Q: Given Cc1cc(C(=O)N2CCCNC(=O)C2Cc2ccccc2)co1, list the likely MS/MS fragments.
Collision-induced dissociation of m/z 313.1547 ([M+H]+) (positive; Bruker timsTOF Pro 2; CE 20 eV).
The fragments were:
large, >30% | 166.0868 [C9H12NO2+], 285.1603 [C17H21N2O2+]
medium, 5-30% | 109.0288 [C6H5O2+], 134.0969 [C9H12N+], 187.1233 [C12H15N2+], 313.1553 [C18H21N2O3+]
small, <5% | 160.1126 [C11H14N+]
Ion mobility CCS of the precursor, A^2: 170.2
